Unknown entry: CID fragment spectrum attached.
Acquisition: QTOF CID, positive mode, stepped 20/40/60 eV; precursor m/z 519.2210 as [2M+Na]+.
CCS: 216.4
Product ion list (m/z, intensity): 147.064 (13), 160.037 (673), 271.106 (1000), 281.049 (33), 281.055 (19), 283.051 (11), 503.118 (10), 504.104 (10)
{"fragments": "271.106 C13H16N2NaO3+; 160.037 C7H7NNaO2+", "formula": "C13H16N2O3", "groups": "carboxylic acid, amide, pyridine, piperidine", "smiles": "Cc1cccc(C(=O)N2CCCCC2C(=O)O)n1"}
